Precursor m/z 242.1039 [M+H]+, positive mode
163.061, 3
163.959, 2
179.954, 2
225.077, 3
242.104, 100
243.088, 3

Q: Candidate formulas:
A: C12H11N5O (+1.1 ppm), C9H20FNOS2 (-1.7 ppm), C8H16FNO6 (+1.9 ppm), C12H19NS2 (+3.0 ppm); 5 CHNOPSFCl formulas within 5 ppm
Q: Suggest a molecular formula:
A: C12H11N5O
Q: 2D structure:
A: Nc1nc(=O)c2[nH]cc(Cc3cccnc3)c2[nH]1
Q: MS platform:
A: Orbitrap ID-X
Q: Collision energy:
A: 20% (normalized)
